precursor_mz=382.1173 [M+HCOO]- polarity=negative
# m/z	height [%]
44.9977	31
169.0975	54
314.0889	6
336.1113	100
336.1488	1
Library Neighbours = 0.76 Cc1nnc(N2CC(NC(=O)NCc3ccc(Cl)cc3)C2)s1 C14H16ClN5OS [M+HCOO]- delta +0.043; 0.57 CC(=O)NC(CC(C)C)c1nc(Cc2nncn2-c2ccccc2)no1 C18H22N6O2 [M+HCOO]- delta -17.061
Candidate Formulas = C16H20ClN3O3 (-0.7 ppm), C14H16FN5O4 (+1.4 ppm), C10H21F2NO9 (+2.0 ppm), C10H21ClN7O2P (+2.4 ppm), C15H12FN9 (-2.6 ppm); 28 CHNOPSFCl formulas within 5 ppm
Formula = C16H20ClN3O3
Precursor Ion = C17H21ClN3O5-
Smiles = CC1OC2(CCN(C(=O)NCc3ccccc3Cl)CC2)NC1=O
Instrument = Orbitrap ID-X
Collision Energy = NCE 15%
